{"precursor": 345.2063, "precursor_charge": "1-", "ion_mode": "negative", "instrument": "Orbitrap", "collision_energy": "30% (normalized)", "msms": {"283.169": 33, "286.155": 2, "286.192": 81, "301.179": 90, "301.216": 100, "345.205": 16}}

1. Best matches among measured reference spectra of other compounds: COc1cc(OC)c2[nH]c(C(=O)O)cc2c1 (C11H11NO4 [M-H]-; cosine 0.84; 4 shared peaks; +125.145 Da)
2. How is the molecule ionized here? [M-H]-
3. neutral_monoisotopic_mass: 346.2144
4. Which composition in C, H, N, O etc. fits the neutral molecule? C21H30O4
5. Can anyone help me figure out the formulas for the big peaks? 301.216 C20H29O2-, 301.179 C19H25O3-, 286.192 C19H26O2-, 283.169 C19H23O2-
6. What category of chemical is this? Lipids and lipid-like molecules > Prenol lipids > Diterpenoids
7. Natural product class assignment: Terpenoids; Diterpenoids
8. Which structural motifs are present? carboxylic acid; phenol; methoxy; benzene ring
9. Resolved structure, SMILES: COc1c(C(C)C)cc2c(c1O)C1(C(=O)O)CCCC(C)(C)C1CC2
10. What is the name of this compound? 12-O-Methylcarnosic acid
11. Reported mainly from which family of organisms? Lamiaceae
